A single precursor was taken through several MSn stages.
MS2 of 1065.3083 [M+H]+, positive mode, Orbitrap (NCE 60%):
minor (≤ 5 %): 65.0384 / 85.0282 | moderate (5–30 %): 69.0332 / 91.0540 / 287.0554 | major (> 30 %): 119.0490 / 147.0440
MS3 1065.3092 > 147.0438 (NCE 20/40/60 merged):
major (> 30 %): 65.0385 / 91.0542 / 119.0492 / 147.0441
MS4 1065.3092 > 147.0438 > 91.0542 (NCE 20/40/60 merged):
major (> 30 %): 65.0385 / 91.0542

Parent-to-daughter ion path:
C48H57O27+ -(C39H50O25)-> C9H7O2+ -(C2O2)-> C7H7+
Question: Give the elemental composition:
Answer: C48H56O27
Question: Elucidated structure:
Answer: c1c(OC2OC(CO)C(O)C(OC3OC(CO)C(O)C(O)C3O)C2OC(=O)C=Cc2ccc(O)cc2)cc(O)c2c(=O)c(OC3OC(CO)C(O)C(O)C3OC3OC(C)C(O)C(O)C3O)c(-c3ccc(O)cc3)oc12
Question: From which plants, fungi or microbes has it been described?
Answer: Allium ursinum
